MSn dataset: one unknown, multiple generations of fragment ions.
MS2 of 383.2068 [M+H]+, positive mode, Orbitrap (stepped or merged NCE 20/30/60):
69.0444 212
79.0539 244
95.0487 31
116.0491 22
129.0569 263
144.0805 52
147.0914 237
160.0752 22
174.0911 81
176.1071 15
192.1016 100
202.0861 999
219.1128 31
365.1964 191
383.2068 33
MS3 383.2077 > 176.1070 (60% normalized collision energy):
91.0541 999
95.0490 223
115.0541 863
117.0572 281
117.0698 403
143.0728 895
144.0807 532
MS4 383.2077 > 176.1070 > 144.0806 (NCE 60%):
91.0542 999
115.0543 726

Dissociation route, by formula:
C21H27N4O3+ -(C10H13N3O2)-> C11H14NO+ -(CH4O)-> C10H10N+
{"formula": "C21H26N4O3", "smiles": "COCCn1ccc2c(C(=O)NC3CC(Cn4cccn4)CC3O)cccc21"}
